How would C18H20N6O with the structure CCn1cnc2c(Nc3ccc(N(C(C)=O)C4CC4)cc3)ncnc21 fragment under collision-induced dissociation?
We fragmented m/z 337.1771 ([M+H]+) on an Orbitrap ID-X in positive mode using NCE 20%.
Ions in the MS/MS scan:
strong (>30%): 337.1766
medium (5-30%): 295.1666
weak (<5%): 126.0544 141.0655
